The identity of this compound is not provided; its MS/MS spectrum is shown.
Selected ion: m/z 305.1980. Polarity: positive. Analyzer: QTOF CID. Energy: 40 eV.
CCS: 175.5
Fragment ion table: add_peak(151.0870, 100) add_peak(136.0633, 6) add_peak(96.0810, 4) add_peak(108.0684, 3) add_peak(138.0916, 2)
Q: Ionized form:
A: [M+H]+
Q: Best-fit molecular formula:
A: C16H24N4O2
Q: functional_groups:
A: amide, pyrazole
Q: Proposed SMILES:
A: Cc1noc(C)c1C(C)CNC(=O)c1cc(C(C)C)n(C)n1
